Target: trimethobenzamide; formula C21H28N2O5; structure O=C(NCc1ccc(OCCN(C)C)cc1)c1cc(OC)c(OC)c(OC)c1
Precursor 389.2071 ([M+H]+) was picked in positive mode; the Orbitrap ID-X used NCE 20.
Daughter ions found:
|| Peak m/z || Relative ||
|| 72.0806 || 100 ||
|| 166.1226 || 22 ||
|| 178.1226 || 2 ||
|| 195.0651 || 6 ||
|| 389.2069 || 21 ||
